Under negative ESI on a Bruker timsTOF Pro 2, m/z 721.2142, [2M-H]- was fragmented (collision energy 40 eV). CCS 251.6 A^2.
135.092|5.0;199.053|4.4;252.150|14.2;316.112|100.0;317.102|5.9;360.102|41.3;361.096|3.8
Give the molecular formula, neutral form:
C17H19N3O4S
Can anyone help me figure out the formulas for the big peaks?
135.092 C8H11N2-
Canonical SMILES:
O=C(O)c1cccc2c1N(S(=O)(=O)c1cnn(C3CCCC3)c1)CC2
